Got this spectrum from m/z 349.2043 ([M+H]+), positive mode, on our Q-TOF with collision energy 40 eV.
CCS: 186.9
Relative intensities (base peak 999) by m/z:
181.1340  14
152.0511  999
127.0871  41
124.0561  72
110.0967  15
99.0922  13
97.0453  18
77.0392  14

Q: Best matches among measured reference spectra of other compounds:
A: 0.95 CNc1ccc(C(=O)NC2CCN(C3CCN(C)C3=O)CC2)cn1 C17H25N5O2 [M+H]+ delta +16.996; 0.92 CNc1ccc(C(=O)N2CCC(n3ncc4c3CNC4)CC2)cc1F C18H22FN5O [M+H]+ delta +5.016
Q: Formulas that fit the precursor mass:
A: C17H32O5S (-0.1 ppm), C18H25FN4O2 (+2.5 ppm), C21H32S2 (+7.1 ppm), C13H28N6O3S (+7.7 ppm), C15H26F6N2 (-8.6 ppm); 33 CHNOPSFCl formulas within 10 ppm
Q: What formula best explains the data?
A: C18H25FN4O2
Q: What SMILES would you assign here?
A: c1cc(C(=O)NC2CCN(C3CCN(C)C3=O)CC2)cc(F)c1NC
Q: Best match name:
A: 3-fluoro-N-[1-(1-methyl-2-oxopyrrolidin-3-yl)piperidin-4-yl]-4-(methylamino)benzamide
